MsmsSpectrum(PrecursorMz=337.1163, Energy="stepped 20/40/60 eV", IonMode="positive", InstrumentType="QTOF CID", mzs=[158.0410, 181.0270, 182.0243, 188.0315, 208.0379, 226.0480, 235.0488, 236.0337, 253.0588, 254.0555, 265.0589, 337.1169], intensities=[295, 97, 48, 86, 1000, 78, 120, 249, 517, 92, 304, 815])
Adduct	[M+H]+
Neutral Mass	336.1086
Precursor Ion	C17H16F3N2O2+
Fragments	265.0589 C13H8F3N2O+; 253.0588 C12H8F3N2O+; 208.0379 C11H5F3N+
Formula	C17H15F3N2O2
Rdbe	10
Groups	amide; benzene ring; pyridine; aryl fluoride
Smiles	O=C(NC1CCOCC1)c1ccc(-c2ccc(F)c(F)c2F)cn1
